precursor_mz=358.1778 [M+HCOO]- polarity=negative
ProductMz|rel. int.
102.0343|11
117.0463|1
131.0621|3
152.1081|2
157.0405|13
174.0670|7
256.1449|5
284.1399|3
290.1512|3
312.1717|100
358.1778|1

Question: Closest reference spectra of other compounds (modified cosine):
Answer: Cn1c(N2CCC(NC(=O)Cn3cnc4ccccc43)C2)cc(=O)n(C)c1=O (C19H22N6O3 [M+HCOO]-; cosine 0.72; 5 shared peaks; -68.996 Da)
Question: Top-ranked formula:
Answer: C18H23N3O2
Question: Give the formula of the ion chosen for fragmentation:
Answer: C19H24N3O4-
Question: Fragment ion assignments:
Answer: 312.1717 C18H22N3O2-; 157.0405 C9H5N2O-; 102.0343 C7H4N-
Question: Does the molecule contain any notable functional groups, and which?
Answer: amide; alcohol; aniline nitrogen; nitrile; benzene ring; pyrrolidine
Question: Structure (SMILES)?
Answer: C(Nc1ccc(C#N)cc1)C(=O)N1CCC(O)C12CCCCC2
Question: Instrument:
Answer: Bruker timsTOF Pro 2
Question: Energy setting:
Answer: 20/40/60 eV combined
Question: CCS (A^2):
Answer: 186.2
